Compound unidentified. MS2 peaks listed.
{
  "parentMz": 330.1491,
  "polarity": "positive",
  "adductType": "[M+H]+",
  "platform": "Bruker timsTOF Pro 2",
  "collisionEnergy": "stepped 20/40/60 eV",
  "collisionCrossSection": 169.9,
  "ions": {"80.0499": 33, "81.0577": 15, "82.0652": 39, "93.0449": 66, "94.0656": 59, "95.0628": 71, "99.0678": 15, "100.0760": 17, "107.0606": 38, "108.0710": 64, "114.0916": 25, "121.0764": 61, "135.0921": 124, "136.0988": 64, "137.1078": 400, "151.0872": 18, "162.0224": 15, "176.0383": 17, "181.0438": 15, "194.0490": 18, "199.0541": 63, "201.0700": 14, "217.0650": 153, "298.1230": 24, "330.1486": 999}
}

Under [M+H]+, neutral M equals 330.1491 - 1.0073 = 329.1418 Da.
My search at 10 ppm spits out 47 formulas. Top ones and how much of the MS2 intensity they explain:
C13H21FN5O2P +0.4 ppm, 99%
C12H17F2N7O2 +2.0 ppm, 100%
C14H23N3O4S +2.7 ppm, 100%
C15H16FN7O +5.4 ppm, 100%
C15H24NO5P +7.9 ppm, 100%
Explained-intensity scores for C14H23N3O4S and C12H17F2N7O2 are indistinguishable; the molecular formula is C14H23N3O4S (+2.7 ppm, RDBE 5).
Annotated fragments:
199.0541 C8H11N2O2S+, loss of C6H13NO2
137.1078 C8H13N2+, loss of C6H11NO4S
135.0921 C8H11N2+, loss of C6H13NO4S
121.0764 C7H9N2+, loss of C7H15NO4S
107.0606 C6H7N2+, loss of C8H17NO4S
94.0656 C6H8N+, loss of C8H16N2O4S
93.0449 C5H5N2+, loss of C9H19NO4S
82.0652 C5H8N+, loss of C9H16N2O4S
80.0499 C5H6N+, loss of C9H18N2O4S
The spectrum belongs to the C14H23N3O4S compound N1(S(=O)(=O)c2c3c(nn2C)CCCC3)CC(OC)CC1CO.
